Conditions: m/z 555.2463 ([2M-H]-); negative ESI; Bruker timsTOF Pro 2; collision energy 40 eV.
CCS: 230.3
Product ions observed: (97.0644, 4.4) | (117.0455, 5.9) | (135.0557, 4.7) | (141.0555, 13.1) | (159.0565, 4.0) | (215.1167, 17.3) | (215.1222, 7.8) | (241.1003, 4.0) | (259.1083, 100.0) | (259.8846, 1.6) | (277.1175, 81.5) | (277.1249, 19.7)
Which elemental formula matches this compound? C14H18N2O4
Identify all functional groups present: carboxylic acid, amide, benzene ring
Structure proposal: CC(C)(CC(=O)O)CC(=O)Nc1ccccc1C(N)=O
Identified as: 4-[(2-carbamoylphenyl)carbamoyl]-3,3-dimethylbutanoic acid
